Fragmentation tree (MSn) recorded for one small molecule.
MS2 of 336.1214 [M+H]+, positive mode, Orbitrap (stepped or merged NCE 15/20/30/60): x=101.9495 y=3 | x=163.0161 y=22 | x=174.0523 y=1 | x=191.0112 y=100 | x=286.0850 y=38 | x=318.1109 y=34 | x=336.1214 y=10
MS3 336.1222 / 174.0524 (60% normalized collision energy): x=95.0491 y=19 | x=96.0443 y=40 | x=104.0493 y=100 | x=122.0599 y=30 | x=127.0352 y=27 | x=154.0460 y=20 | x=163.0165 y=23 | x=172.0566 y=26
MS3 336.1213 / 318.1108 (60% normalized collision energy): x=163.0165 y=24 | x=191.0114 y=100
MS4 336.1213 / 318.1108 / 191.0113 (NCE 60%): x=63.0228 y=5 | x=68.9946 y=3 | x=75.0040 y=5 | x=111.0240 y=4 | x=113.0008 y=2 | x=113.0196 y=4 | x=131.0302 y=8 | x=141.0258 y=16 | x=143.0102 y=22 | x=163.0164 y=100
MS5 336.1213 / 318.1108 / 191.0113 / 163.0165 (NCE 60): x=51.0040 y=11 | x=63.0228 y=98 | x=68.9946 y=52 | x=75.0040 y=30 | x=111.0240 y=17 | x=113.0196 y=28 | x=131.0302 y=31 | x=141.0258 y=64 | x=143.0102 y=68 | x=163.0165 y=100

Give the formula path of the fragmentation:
C15H18F4NO3+, minus C7H11FO3 gives C8H7F3N+
C15H18F4NO3+, minus H2O gives C15H16F4NO2+, minus C7H13NO gives C8H3F4O+, minus CO gives C7H3F4+
{"formula": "C15H17F4NO3", "smiles": "COCC1(O)CCN(C(=O)c2cc(C(F)(F)F)ccc2F)CC1"}
